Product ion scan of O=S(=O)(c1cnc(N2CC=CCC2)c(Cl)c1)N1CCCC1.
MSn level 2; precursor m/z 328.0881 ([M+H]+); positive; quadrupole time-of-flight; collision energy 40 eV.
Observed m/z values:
| m/z | rel. int. |
|---|---|
| 182.0613 | 100 |
| 141.0220 | 37 |
| 199.0641 | 31 |
| 274.0421 | 28 |
| 82.0661 | 10 |
| 247.0313 | 9 |
| 181.0534 | 7 |
| 231.9953 | 4 |
| 129.0223 | 3 |
| 154.0350 | 3 |
| 120.0814 | 2 |
| 147.0926 | 2 |
CCS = 175.3
